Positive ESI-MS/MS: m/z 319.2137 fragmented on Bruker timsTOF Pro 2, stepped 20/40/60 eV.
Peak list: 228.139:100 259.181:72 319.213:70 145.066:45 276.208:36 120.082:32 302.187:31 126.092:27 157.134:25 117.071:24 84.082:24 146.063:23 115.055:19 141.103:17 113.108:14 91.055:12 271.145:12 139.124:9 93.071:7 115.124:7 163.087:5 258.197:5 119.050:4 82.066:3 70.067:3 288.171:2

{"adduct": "[M+H]+", "formula": "C17H26N4O2", "smiles": "C(N)(=O)NC(CC(=O)N1CCCC1CNC)c1cccc(C)c1"}
